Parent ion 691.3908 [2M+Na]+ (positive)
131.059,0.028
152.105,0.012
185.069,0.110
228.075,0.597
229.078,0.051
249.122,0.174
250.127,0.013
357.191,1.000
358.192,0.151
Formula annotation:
C17H26N4O3
Major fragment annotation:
357.191 C17H26N4NaO3+, 249.122 C11H18N2NaO3+, 228.075 C10H11N3NaO2+
Top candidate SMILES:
CCOC1CCN(C(=O)NCCC(=O)Nc2ccc(C)cn2)CC1
Which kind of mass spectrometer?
Bruker timsTOF Pro 2
Energy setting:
60 eV
CCS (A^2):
263.3
